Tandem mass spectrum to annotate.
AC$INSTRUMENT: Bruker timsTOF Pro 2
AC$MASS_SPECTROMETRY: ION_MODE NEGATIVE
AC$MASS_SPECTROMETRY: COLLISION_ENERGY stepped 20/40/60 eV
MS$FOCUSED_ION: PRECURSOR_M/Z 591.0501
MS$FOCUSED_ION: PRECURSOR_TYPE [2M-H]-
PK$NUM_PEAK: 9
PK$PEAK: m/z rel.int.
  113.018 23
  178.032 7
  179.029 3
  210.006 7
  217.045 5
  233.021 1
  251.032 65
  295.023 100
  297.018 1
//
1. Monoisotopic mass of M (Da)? 296.0289
2. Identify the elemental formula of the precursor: C24H23N4O6S4-
3. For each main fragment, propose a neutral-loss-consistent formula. 251.032 C11H11N2OS2-, 113.018 C4H5N2S-
4. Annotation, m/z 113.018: C4H5N2S-
5. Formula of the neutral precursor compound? C12H12N2O3S2
6. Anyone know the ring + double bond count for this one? 8
7. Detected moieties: carboxylic acid, amide, thiophene, thiazole
8. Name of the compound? 2-{[(2,5-dimethylthiophen-3-yl)formamido]methyl}-1,3-thiazole-4-carboxylic acid
9. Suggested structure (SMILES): Cc1cc(C(=O)NCc2nc(C(=O)O)cs2)c(C)s1
